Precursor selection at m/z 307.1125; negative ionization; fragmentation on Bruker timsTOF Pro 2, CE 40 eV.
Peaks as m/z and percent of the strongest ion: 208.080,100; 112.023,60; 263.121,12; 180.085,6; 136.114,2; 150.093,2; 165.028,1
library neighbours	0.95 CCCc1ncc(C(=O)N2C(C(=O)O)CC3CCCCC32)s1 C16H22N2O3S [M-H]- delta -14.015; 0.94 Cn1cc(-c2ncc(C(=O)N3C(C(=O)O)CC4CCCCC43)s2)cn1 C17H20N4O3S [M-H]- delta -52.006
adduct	[M-H]-
neutral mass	308.1195
formula	C15H20N2O3S
smiles	CCc1ncc(C(=O)N2C(C(=O)O)CC3CCCCC32)s1
name	1-(2-ethyl-1,3-thiazole-5-carbonyl)-octahydro-1H-indole-2-carboxylic acid
